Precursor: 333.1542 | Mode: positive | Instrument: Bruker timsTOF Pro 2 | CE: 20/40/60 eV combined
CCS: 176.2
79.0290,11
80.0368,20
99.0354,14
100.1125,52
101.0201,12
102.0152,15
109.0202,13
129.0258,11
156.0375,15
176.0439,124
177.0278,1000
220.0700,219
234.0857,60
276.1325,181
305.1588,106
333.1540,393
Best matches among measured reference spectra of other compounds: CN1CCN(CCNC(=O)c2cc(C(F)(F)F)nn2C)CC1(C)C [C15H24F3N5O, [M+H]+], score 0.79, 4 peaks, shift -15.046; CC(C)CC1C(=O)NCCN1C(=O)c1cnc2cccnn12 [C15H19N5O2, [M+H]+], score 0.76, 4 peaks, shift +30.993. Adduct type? [M+H]+. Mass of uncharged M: 332.1460. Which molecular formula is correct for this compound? C14H19F3N4O2. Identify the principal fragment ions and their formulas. 276.1325 C12H17F3N3O+; 220.0700 C8H9F3N3O+; 177.0278 C6H4F3N2O+. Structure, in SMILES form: CC(C)CN1CCN(C(=O)c2cc(C(F)(F)F)n(C)n2)CC1=O.
